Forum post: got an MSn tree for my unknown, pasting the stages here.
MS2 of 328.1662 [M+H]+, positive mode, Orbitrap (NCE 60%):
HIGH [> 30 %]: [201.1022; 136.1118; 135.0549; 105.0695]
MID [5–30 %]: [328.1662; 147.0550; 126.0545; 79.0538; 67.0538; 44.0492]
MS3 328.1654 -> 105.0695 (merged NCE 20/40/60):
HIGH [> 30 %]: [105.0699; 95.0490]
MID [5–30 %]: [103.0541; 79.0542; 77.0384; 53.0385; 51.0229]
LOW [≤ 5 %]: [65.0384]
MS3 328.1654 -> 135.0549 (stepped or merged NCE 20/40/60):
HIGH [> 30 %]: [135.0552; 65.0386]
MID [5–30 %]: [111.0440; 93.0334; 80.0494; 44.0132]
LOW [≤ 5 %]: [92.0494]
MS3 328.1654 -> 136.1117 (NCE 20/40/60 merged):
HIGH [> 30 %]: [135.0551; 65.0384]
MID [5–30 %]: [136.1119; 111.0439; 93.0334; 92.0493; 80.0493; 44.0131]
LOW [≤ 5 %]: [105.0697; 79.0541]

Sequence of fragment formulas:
C18H22N3O3+ -(C10H13N3O3)-> C8H9+
C18H22N3O3+ -(C11H15NO2)-> C7H7N2O+
C18H22N3O3+ -(C9H8N2O3)-> C9H14N+
Question: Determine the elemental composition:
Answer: C18H21N3O3
Question: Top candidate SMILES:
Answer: CN1CC2(CC3CCC(C2)N3c2nc3ccccc3o2)OCC1=O
